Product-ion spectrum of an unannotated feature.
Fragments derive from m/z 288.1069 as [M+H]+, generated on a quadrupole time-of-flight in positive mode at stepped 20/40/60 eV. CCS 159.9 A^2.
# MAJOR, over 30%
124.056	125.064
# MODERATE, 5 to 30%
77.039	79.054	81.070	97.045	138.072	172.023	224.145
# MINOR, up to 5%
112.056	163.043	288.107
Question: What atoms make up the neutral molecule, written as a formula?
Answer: C13H18FNO3S
Question: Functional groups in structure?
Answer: aniline nitrogen, sulfonamide, benzene ring, aryl fluoride
Question: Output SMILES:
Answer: Cc1cc(F)ccc1NS(=O)(=O)CC1CCCCO1
